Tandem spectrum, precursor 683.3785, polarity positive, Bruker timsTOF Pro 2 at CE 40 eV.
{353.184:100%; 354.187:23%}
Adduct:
[2M+Na]+
Chemical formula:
C19H26N2O3
Formula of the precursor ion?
C38H52N4NaO6+
Major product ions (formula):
353.184 C19H26N2NaO3+
